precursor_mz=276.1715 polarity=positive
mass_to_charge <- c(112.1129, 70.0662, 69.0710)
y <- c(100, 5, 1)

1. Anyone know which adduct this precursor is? [M+H]+
2. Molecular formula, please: C15H21N3O2
3. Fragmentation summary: 112.1129 C7H14N+, 70.0662 C4H8N+
4. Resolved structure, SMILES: Cc1cc(-c2noc(CN3CCC(C)CC3)n2)c(C)o1
5. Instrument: Bruker timsTOF Pro 2
6. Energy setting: 20/40/60 eV combined
7. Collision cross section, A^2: 172.0
